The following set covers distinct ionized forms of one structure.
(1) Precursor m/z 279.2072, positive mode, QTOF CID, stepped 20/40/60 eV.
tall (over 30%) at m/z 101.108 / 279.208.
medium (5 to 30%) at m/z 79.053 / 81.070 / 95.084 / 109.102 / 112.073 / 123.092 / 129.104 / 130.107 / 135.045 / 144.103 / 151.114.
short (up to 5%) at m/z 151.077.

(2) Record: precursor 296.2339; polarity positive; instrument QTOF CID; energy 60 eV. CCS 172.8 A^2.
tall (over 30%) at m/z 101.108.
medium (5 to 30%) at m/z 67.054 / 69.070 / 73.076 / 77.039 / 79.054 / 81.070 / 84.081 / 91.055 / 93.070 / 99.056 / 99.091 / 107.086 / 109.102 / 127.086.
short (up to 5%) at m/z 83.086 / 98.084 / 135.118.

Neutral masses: 295.2265 from 279.2072 as [M+H-NH3]+; 295.2266 from 296.2339 as [M+H]+.
Formula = C16H29N3O2
Fragments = from the [M+H]+ precursor, 101.108 C5H13N2+; 93.070 C7H9+; 84.081 C5H10N+; 79.054 C6H7+; 77.039 C6H5+
Smiles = CC(CC(=O)N1CCCN(C(N)=O)CC1)C1CCCCC1
Name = 4-(3-cyclohexylbutanoyl)-1,4-diazepane-1-carboxamide
